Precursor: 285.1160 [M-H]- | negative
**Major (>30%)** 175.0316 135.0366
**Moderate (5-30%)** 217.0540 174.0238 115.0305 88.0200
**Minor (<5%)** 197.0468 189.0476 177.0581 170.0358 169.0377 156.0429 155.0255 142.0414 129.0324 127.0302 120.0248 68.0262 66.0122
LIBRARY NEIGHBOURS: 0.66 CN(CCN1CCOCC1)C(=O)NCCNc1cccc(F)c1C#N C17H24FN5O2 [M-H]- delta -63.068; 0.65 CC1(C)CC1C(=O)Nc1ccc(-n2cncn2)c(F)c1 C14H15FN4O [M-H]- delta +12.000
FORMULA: C15H15FN4O
SMILES: O=C(CC1C=CCC1)Nc1ccc(-n2cncn2)c(F)c1
INSTRUMENT: Bruker timsTOF Pro 2
COLLISION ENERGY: 60 eV
CCS: 169.3
